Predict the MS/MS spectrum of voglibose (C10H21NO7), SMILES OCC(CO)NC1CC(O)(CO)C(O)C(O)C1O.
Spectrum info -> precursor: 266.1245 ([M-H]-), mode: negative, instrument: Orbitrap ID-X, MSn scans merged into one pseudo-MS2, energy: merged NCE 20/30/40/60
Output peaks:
mass_to_charge = np.array([43.0187, 71.0134, 73.0291, 84.0450, 85.0291, 106.0661, 107.0375, 121.0532, 134.0609, 146.0610, 152.0713, 155.0347, 164.0713, 182.0816, 248.1125, 266.1234])
RelativeIntensity = np.array([3, 5, 3, 5, 4, 3, 4, 2, 4, 9, 6, 3, 15, 9, 5, 100])
ann = ["C2H3O-", "C3H3O2-", "C3H5O2-", "C4H6NO-", "C4H5O2-", "", "C6H5NO-", "C7H7NO-", "", "", "C8H10NO2-", "C7H7O4-", "", "C9H12NO3-", "C10H18NO6-", "C10H20NO7-"]
